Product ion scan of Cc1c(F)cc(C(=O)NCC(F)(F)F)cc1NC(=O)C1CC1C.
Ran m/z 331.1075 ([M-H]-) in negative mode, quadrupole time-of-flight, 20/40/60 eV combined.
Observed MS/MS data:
+++ over 30% | 331.108
++ 5 to 30% | 124.057 / 189.048 / 206.099 / 271.089 / 273.084 / 291.095 / 311.101
+ up to 5% | 133.046 / 177.047 / 209.053 / 216.083 / 218.099 / 232.078 / 293.090
